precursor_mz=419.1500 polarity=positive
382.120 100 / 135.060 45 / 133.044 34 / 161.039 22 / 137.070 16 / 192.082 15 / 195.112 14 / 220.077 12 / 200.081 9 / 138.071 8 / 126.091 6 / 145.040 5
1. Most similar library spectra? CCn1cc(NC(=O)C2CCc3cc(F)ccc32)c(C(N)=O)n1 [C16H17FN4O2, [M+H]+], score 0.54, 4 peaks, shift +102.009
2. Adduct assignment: [M+H]+
3. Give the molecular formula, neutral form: C23H19FN4O3
4. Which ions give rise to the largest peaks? 200.081 C11H10N3O+, 192.082 C11H11FNO+, 161.039 C10H6FO+, 145.040 C8H5N2O+, 138.071 C8H9FN+, 135.060 C9H8F+, 133.044 C9H6F+
5. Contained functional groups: amide, lactam, benzene ring, aryl fluoride, alkyne
6. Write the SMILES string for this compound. C#CCNC(=O)c1cccc(-c2noc(C3CC(=O)N(C)C3c3ccc(F)cc3)n2)c1
7. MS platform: Orbitrap ID-X
8. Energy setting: 30% (normalized)
